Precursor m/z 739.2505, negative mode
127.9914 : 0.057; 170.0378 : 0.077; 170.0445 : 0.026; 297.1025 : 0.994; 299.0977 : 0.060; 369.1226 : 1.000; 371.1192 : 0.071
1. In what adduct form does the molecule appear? [2M-H]-
2. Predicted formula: C17H23ClN2O5
3. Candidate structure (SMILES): CC(C)Oc1ncc(C(=O)N(CCC(=O)O)C2CCOCC2)cc1Cl
4. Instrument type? Bruker timsTOF Pro 2
5. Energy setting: stepped 20/40/60 eV
6. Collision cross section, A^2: 272.7
